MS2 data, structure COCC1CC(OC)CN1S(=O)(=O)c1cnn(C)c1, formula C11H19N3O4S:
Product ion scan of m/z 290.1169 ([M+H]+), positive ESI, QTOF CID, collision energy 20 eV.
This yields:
peak_mz, I(rel), Annotation
80.050, 75, C5H6N+
82.066, 48, C5H8N+
98.060, 114, C5H8NO+
112.076, 88, C6H10NO+
113.084, 999, C6H11NO+
128.071, 78, C6H10NO2+
129.012, 164, C4H5N2OS+
145.007, 377, C4H5N2O2S+
148.043, 121, C5H10NO2S+
161.038, 41, 
162.103, 444, 
176.038, 105, C6H10NO3S+
194.129, 66, 
208.064, 60, C7H14NO4S+
226.065, 182, C9H12N3O2S+
258.091, 359, C10H16N3O3S+
Ion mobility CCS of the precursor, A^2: 157.2
